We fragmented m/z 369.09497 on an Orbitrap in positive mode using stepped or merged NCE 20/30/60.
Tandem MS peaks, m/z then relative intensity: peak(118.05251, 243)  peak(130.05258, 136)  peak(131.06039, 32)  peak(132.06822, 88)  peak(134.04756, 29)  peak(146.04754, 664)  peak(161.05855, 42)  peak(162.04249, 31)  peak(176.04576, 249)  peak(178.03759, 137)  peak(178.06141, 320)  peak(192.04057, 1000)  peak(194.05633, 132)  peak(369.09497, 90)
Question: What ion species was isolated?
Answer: [M+H]+
Question: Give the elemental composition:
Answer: C16H12N6O5
Question: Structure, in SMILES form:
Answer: O=[N+]([O-])c1ccc2nc(COCc3nc4ccc([N+](=O)[O-])cc4[nH]3)[nH]c2c1
